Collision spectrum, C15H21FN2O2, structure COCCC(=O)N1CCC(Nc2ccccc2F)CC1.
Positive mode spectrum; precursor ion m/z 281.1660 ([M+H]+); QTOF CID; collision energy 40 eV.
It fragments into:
ions <- data.frame(productMz = c(193.0779, 164.0875, 150.0717, 138.0914, 137.0641, 122.0403, 110.0603, 84.0810, 84.0454, 82.0654, 67.0543),
  intensity = c(285, 41, 208, 108, 31, 142, 65, 1000, 36, 21, 41),
  assignment = c("C10H10FN2O+", "C10H11FN+", "C9H9FN+", "C8H12NO+", "C8H8FN+", "C7H5FN+", "C6H8NO+", "C5H10N+", "C4H6NO+", "C5H8N+", "C5H7+"))
Collision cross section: 166.0
